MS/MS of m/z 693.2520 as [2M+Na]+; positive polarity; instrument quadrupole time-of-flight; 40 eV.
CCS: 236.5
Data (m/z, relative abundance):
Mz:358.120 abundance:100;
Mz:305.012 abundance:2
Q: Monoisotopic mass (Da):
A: 335.1304
Q: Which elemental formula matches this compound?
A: C16H21N3O3S
